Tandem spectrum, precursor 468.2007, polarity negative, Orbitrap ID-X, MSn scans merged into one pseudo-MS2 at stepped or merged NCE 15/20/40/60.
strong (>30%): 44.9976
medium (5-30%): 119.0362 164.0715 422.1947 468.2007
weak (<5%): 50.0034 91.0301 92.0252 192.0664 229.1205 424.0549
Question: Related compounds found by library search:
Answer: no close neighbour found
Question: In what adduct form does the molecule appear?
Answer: [M+HCOO]-
Question: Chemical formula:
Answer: C21H25N7O3
Question: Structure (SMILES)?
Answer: n1cn2nc(N3CC4CN(C(=O)NCc5ccc(OC)c(OC)c5)CC4C3)ccc2n1
